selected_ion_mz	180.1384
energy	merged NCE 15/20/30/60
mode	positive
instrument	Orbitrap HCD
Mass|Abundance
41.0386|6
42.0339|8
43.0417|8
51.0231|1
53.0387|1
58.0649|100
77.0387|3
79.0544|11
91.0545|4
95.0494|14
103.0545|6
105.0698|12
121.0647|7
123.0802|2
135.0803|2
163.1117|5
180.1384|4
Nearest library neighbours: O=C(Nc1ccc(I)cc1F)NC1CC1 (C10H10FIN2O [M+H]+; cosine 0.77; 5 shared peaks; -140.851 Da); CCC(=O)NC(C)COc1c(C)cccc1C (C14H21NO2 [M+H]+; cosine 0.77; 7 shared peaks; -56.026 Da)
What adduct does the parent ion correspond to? [M+H]+
Write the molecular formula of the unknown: C11H17NO
Can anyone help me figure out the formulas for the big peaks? 105.0698 C8H9+, 79.0544 C6H7+, 58.0649 C3H8N+
Interpret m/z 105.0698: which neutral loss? C3H9NO
Classification: Benzenoids > Phenol ethers
Putative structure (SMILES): Cc1cccc(C)c1OCC(C)N
Q: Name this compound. Mexiletine
